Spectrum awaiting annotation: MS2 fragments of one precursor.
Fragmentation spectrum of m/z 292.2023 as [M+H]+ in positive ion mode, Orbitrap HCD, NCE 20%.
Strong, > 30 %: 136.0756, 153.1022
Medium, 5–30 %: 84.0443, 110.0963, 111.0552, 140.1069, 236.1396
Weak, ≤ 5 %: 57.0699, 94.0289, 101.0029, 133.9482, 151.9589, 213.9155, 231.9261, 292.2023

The [M+H]+ assignment implies a neutral mass of 292.2023 - 1.0073 = 291.1950 Da.
Entry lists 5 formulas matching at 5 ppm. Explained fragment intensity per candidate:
C9H25N9S -1.2 ppm, 14%
C16H25N3O2 +1.2 ppm, 95%
C13H26FN3O3 -2.7 ppm, 18%
C11H26ClN7 +4.1 ppm, 6%
C14H30NO3P -4.5 ppm, 18%
Fragment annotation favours C16H25N3O2, with a +1.2 ppm error and RDBE of 6.
Main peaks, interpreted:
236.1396 C12H18N3O2+, loss of butene (C4H8)
153.1022 C8H13N2O+, loss of C8H13NO
140.1069 C8H14NO+, loss of C8H12N2O
136.0756 C8H10NO+, loss of C8H16N2O
111.0552 C5H7N2O+, loss of C11H19NO
110.0963 C7H12N+, loss of C9H14N2O2
84.0443 C4H6NO+, loss of C12H20N2O
Substructures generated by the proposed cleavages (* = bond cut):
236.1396 *N1CC(NC(=O)c2cccn2C(C)C)CC1=O
140.1069 *C1CC(=O)N(C(C)(C)C)C1
136.0756 *C(=O)c1cccn1C(C)C
111.0552 *NC(=O)c1cccn1*
Verdict: CC(C)n1cccc1C(=O)NC1CC(=O)N(C(C)(C)C)C1 (formula C16H25N3O2).
The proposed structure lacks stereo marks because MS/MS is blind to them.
